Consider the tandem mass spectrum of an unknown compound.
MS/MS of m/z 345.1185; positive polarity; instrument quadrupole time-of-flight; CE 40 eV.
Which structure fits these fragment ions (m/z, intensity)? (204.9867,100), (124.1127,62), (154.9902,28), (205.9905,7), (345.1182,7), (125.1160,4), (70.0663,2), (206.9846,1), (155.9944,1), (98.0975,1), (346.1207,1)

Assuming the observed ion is [M+H]+, M is 345.1185 - 1.0073 = 344.1112 Da.
Mass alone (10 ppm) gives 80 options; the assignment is C16H19ClF2N2O2, error +2.6 ppm, RDBE 7.
The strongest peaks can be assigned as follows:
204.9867 C8H4ClF2O2+, loss of C8H16N2
154.9902 C7H4ClO2+, loss of C9H16F2N2
124.1127 C8H14N+, loss of C8H6ClF2NO2
Substructures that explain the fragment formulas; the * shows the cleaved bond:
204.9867 *C(=O)c1ccc(OC(F)F)c(Cl)c1
154.9902 *Oc1ccc(C(*)=O)cc1Cl
124.1127 *C1CC(N2CCCC2)C1
Record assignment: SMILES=O=C(NC1CC(N2CCCC2)C1)c1ccc(OC(F)F)c(Cl)c1; formula=C16H19ClF2N2O2
